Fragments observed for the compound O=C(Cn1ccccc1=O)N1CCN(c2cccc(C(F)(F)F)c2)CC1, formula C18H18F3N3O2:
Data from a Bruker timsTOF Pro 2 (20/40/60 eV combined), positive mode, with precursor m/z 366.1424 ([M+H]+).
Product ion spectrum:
231.111: 2.5 (C11H14F3N2+) | 136.040: 100.0 (C7H6NO2+) | 108.045: 39.5 (C6H6NO+) | 80.049: 31.4 (C5H6N+) | 78.034: 4.0 (C5H4N+)
CCS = 176.3
